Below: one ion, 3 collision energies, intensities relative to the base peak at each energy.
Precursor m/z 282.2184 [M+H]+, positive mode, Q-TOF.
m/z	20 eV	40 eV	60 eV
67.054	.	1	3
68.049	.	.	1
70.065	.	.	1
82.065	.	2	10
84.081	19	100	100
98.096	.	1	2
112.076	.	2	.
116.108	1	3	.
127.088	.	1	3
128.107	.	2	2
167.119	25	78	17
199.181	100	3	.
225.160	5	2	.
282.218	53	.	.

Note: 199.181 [C11H23N2O+] is the top peak at low CE, replaced by 84.081 [C5H10N+] once the energy is high.
- Which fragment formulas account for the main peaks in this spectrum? 199.181 C11H23N2O+; 167.119 C9H15N2O+; 84.081 C5H10N+; 82.065 C5H8N+
- What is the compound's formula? C15H27N3O2
- Annotation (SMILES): CC1CN(CC2CCCN2C(=O)NC2CC2)CC(C)O1
